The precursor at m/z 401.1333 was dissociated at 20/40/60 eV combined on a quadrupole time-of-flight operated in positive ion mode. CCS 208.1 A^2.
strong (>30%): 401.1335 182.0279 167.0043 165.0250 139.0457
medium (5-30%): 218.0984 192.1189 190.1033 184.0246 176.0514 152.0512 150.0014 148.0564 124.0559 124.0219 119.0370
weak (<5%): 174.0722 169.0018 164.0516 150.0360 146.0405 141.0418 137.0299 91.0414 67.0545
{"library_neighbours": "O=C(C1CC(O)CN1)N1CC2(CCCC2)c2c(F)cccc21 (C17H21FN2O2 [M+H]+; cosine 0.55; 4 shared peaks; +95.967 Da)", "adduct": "[M+H]+", "candidate_formulas": "C21H21FN2O3S (+0.8 ppm), C14H25ClN2O9 (+2.9 ppm), C13H20ClF3N6O3 (+5.7 ppm), C16H19F3N6OS (-8.2 ppm), C16H25ClF3N2O2P (-8.5 ppm); 172 CHNOPSFCl formulas within 10 ppm", "formula": "C21H21FN2O3S", "smiles": "c1ccc(F)c2c1N(C(=O)C(=O)Nc1ccc(S(C)=O)cc1)CC21CCCC1"}
